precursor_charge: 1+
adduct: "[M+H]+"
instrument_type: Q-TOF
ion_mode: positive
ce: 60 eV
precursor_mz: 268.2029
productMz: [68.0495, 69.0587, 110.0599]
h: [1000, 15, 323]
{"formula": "C14H25N3O2", "precursor_ion": "C14H26N3O2+", "fragments": "110.0599 C6H8NO+, 68.0495 C4H6N+", "rdbe": "4", "smiles": "CCN(CC(=O)NC(C)(C)C)Cc1c(C)noc1C"}
